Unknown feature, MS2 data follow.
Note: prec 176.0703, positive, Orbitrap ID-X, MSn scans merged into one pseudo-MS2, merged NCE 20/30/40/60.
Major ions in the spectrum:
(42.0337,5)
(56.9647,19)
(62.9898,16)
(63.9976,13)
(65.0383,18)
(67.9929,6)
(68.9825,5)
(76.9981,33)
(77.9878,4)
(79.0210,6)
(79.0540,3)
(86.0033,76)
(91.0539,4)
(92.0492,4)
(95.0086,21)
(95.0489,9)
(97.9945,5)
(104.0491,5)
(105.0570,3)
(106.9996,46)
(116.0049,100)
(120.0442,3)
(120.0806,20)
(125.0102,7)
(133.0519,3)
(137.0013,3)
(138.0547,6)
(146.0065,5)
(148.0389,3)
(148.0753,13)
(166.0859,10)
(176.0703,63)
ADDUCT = [M+H-H2O]+
PRECURSOR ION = C10H10NO2+
NEUTRAL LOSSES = CO (carbon monoxide) to 148.0753
FORMULA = C10H11NO3
SMILES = C1COc2c(C(=O)O)cccc2N1C
